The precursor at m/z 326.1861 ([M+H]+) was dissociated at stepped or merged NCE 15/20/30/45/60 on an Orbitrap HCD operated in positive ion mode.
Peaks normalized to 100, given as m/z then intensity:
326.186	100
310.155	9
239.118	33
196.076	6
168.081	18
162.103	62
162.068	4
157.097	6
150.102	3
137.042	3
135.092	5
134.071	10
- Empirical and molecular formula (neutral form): C19H23N3O2
- Any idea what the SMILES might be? COc1cc2c(cc1OC)CN(c1ncnc3c1CCCC3)CC2
